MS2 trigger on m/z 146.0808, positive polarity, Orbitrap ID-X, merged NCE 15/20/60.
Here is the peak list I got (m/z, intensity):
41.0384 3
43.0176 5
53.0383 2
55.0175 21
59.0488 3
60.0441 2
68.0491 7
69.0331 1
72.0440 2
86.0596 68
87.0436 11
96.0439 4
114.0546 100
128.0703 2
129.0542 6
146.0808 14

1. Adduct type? [M+H]+
2. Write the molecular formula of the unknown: C6H11NO3
3. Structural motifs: ester, ketone, methoxy, primary amine
4. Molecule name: Methyl aminolevulinate
5. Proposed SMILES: COC(=O)CCC(=O)CN
